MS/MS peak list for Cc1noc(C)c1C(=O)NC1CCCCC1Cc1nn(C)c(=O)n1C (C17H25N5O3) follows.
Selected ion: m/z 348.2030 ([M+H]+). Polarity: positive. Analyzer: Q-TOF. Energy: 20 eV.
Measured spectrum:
mz,intensity
348.2038,100
208.1448,74
124.0398,19
251.1508,12
126.0669,5
